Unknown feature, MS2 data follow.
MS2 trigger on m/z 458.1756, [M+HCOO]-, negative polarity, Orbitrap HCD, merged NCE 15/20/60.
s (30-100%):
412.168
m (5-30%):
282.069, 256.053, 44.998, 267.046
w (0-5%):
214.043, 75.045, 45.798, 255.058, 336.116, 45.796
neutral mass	413.1773
precursor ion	C23H28N3O5S-
fragments	412.168 C22H26N3O3S-
neutral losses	CH2O2 (formic acid from the adduct) to 412.168
formula	C22H27N3O3S
rdbe	11
groups	methoxy; benzene ring; pyridine; thiazole
smiles	COCCOC1CCC(Nc2cc(=O)n(C)c3ccc(-c4cncs4)cc23)CC1
name	CD38 inhibitor 1
